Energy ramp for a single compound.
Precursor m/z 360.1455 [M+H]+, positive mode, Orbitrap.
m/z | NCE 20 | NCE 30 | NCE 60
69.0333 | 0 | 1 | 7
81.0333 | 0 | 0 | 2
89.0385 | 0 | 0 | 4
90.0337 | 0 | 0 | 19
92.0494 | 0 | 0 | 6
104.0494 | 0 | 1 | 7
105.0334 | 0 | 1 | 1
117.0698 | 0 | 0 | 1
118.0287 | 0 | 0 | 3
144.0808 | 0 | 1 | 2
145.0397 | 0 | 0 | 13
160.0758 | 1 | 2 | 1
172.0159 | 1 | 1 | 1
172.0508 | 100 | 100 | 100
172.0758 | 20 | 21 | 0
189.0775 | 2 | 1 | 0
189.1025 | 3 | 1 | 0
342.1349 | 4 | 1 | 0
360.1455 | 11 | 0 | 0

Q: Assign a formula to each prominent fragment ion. 172.0758 C11H10NO+, 172.0508 C9H6N3O+, 90.0337 C6H4N+
Q: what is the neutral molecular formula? C20H17N5O2
Proposed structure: n1c(CCNC(=O)c2ccccc2-n2cncn2)coc1-c1ccccc1
